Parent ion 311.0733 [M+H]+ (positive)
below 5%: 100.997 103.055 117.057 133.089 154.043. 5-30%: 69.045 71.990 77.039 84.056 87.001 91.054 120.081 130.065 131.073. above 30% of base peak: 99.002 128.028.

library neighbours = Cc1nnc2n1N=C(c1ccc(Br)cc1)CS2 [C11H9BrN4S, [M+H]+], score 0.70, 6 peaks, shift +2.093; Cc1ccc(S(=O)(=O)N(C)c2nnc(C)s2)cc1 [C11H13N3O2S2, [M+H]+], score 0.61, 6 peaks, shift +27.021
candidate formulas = C7H14ClF3N4O4 (+1.5 ppm), C13H15ClN4OS (+1.7 ppm), C15H16Cl2N2O (+6.6 ppm); 69 CHNOPSFCl formulas within 10 ppm
formula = C13H15ClN4OS
fragments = 131.073 C9H9N+, 130.065 C9H8N+, 128.028 C4H6N3S+, 120.081 C8H10N+, 99.002 C3H3N2S+, 91.054 C7H7+, 84.056 C3H6N3+, 71.990 C2H2NS+
diagnostic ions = 77.039 = phenyl
groups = amide, thioether, benzene ring, aryl chloride
smiles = Cc1cc(C)c(NC(=O)CSc2nnc(C)[nH]2)c(Cl)c1
instrument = Bruker timsTOF Pro 2
collision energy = 60 eV
ccs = 171.8
